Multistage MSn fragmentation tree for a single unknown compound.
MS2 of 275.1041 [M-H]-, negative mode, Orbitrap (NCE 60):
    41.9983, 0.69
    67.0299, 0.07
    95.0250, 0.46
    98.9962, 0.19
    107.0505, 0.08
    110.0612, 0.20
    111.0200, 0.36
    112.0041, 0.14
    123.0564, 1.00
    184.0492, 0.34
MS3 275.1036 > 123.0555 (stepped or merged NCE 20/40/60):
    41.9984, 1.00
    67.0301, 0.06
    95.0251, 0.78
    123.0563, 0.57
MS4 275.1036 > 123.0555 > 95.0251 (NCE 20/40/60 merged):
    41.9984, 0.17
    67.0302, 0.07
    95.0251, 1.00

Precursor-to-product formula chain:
C14H15N2O4- -(C8H8O3)-> C6H7N2O- -(C2H4)-> C4H3N2O-
Question: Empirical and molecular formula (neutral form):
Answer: C14H16N2O4
Question: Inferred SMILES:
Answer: c1cccc(CON2C(=O)N3CC2CCC3C(=O)O)c1
